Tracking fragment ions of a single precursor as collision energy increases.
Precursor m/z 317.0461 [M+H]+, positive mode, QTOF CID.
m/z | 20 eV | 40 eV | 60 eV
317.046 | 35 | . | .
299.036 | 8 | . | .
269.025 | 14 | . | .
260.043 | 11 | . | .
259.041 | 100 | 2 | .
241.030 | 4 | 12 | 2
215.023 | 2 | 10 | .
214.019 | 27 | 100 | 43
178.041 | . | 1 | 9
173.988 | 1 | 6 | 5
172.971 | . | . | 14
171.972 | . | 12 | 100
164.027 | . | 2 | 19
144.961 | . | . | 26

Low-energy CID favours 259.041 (C11H13Cl2N2O+), whereas high-energy CID favours 171.972 (C7H4Cl2N+).
What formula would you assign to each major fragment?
269.025 C12H11Cl2N2O+; 259.041 C11H13Cl2N2O+; 241.030 C11H11Cl2N2+; 214.019 C10H10Cl2N+; 171.972 C7H4Cl2N+; 164.027 C9H7ClN+; 144.961 C6H3Cl2+
Best-fit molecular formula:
C13H14Cl2N2O3
Deduced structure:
O=C(CO)NC1CCCN(c2ccc(Cl)cc2Cl)C1=O
